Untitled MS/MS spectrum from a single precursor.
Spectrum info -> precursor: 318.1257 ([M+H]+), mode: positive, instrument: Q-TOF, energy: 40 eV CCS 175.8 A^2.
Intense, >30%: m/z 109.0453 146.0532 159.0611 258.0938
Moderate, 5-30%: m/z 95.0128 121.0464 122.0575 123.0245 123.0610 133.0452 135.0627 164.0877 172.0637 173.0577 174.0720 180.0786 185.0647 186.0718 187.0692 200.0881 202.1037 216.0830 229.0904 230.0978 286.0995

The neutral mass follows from [M+H]+ as 318.1257 - 1.0073 = 317.1184 Da.
Only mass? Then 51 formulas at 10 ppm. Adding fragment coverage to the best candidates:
C9H16FN9OS +0.5 ppm, 97%
C16H16FN3O3 +2.7 ppm, 100%
C10H17FN7O2P +5.9 ppm, 94%
C9H13F2N9O2 +7.6 ppm, 94%
Consensus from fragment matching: C16H16FN3O3 (+2.7 ppm error, RDBE 10).
Explaining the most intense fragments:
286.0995 C15H13FN3O2+, loss of methanol (CH4O)
164.0877 C10H11FN+, loss of C6H6N2O3
146.0532 C10H7F+, loss of C6H10N3O3
133.0452 C9H6F+, loss of C7H11N3O3
123.0610 C8H8F+, loss of C8H9N3O3
121.0464 C8H6F+, loss of C8H11N3O3
109.0453 C7H6F+, loss of C9H11N3O3; fluorobenzyl
Fragment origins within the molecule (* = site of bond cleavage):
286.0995 *C(=O)c1ccc(N2CCOC(c3ccc(F)cc3)C2)nn1
123.0610 *CC(*)c1ccc(F)cc1
121.0464 *CC(*)c1ccc(F)cc1
109.0453 *C(*)c1ccc(F)cc1
Pretty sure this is c1(C(=O)OC)ccc(N2CCOC(c3ccc(F)cc3)C2)nn1 - formula checks out as C16H16FN3O3.
